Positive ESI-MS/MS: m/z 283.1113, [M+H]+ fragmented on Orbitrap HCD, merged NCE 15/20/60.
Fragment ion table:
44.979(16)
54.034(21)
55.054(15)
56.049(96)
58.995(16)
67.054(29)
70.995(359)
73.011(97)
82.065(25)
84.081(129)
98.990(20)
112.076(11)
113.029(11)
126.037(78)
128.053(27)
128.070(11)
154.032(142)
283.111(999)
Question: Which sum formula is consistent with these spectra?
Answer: C13H18N2O3S
Question: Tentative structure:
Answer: CCc1nc(C)c(C(=O)N2CCC(C)(C(=O)O)C2)s1
